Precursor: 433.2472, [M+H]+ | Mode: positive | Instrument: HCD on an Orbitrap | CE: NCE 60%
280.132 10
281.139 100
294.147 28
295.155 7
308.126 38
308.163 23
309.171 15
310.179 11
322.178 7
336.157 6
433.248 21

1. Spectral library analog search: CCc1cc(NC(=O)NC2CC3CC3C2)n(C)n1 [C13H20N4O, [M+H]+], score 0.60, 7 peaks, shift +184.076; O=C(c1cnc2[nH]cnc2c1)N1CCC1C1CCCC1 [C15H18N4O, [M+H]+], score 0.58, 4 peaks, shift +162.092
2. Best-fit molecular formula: C23H28N8O
3. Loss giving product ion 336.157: C6H11N
4. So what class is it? Organoheterocyclic compounds > Pyrrolopyridines
5. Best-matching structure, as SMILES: c12cc(C(=O)N(C3CC3)C3CC3)n(CC)c1nc(Nc1cc(C)n(C)n1)c1ncn(C)c12
